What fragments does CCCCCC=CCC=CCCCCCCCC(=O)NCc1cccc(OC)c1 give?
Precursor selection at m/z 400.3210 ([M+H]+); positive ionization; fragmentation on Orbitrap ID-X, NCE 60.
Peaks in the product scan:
x=55.054 y=2 <C4H7+> / x=67.054 y=2 <C5H7+> / x=81.069 y=2 <C6H9+> / x=91.054 y=20 <C7H7+> / x=95.049 y=4 <C6H7O+> / x=121.064 y=100 <C8H9O+>
